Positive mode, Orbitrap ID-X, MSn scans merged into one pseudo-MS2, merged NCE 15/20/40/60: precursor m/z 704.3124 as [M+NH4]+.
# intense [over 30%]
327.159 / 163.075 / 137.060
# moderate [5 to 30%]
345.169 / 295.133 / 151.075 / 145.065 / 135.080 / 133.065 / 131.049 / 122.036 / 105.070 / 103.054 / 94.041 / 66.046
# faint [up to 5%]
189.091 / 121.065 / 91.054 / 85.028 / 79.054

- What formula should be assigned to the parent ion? C32H50NO16+
- What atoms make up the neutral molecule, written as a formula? C32H46O16
- Assigned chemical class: Lignan glycosides
- Functional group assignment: phenol, alcohol, methoxy, glycoside, benzene ring
- Which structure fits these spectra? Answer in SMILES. COc1cc(CC(COC2OC(CO)C(O)C(O)C2O)C(COC2OC(CO)C(O)C(O)C2O)Cc2ccc(O)c(OC)c2)ccc1O
- What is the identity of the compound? Secoisolariciresinol diglucoside
